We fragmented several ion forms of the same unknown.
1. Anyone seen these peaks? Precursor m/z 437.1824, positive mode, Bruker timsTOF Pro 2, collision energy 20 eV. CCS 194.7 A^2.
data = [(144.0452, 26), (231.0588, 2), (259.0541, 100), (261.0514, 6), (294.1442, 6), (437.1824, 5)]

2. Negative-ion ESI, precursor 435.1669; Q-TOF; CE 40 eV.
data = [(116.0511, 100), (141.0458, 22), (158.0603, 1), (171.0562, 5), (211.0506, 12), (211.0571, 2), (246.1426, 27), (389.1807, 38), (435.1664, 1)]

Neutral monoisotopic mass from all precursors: 436.1751 from 437.1824 as [M+H]+, 436.1742 from 435.1669 as [M-H]-.
What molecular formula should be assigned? C21H26F2N4O2S. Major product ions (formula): from the [M+H]+ precursor, 294.1442 C12H22F2N3OS+. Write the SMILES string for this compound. CN(CC(F)F)C1CCN(C(=O)C2CSCN2C(=O)c2c[nH]c3ccccc23)CC1.
